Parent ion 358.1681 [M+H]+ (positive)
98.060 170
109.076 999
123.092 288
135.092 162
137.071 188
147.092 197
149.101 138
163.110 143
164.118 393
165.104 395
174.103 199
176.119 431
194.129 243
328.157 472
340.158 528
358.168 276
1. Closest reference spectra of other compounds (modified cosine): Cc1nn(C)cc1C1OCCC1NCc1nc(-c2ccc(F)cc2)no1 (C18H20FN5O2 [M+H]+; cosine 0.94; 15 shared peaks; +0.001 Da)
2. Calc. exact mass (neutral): 357.1601
3. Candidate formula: C18H20FN5O2
4. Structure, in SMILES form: Cc1nn(C)cc1C1OCCC1NCc1nc(-c2ccccc2F)no1
5. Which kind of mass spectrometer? Bruker timsTOF Pro 2
6. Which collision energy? 20/40/60 eV combined
7. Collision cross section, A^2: 173.5
